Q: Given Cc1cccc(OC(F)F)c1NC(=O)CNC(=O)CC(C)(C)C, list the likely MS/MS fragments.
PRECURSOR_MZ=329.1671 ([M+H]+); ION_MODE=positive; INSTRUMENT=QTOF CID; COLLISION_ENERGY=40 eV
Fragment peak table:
dominant [over 30%]	99.0814 [C6H11O+], 134.0611, 154.0674
intermediate [5 to 30%]	156.1023 [C8H14NO2+], 106.0654 [C7H8N+]
minor [up to 5%]	128.1076 [C7H14NO+], 146.0605 [C9H8NO+], 174.0766
CCS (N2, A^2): 246.7
